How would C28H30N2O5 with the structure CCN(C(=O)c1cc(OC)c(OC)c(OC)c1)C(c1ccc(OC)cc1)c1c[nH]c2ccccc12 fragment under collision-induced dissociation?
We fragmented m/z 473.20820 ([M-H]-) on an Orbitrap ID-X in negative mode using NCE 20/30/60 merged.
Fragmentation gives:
| m/z | rel. int. | ion |
|---|---|---|
| 125.99480 | 3 |  |
| 137.02324 | 9 |  |
| 152.04663 | 10 | C8H8O3- |
| 153.01830 | 5 |  |
| 153.05466 | 14 | C8H9O3- |
| 193.03648 | 2 |  |
| 208.06014 | 4 | C10H10NO4- |
| 222.07542 | 2 | C11H12NO4- |
| 223.08415 | 6 | C11H13NO4- |
| 238.10741 | 100 | C12H16NO4- |
